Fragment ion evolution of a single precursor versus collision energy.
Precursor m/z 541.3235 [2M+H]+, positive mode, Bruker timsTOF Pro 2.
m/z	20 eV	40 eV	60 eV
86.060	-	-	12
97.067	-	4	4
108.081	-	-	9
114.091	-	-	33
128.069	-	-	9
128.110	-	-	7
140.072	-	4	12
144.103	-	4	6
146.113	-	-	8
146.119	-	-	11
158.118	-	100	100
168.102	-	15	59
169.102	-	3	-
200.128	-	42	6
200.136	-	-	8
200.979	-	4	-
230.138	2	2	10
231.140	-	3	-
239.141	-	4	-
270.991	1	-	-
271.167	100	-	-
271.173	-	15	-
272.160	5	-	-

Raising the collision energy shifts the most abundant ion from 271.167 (C13H23N2O4+) to 158.118 (C8H16NO2+).
Anyone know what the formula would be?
C13H22N2O4
Enter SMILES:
C1C(C(=O)N2CC(OC)CC2COC)CN1C(C)=O
